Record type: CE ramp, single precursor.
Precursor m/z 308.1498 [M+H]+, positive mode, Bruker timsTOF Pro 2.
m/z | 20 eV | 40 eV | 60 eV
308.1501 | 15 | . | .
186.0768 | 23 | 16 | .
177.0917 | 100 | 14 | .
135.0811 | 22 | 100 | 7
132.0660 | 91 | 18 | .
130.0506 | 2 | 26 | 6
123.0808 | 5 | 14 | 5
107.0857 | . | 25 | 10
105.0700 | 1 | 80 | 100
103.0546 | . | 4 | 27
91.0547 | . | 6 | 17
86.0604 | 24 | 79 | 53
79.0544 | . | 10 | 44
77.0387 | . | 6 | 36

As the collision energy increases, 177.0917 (C11H13O2+) gives way to 105.0700 (C8H9+) as the dominant ion.
fragments: 186.0768 C8H12NO4+; 177.0917 C11H13O2+; 135.0811 C9H11O+; 132.0660 C5H10NO3+; 130.0506 C5H8NO3+; 123.0808 C8H11O+; 107.0857 C8H11+; 105.0700 C8H9+
formula: C16H21NO5
smiles: Cc1ccc(OCCC(=O)N2CCOCC2C(=O)O)cc1C
name: 4-[3-(3,4-dimethylphenoxy)propanoyl]morpholine-3-carboxylic acid
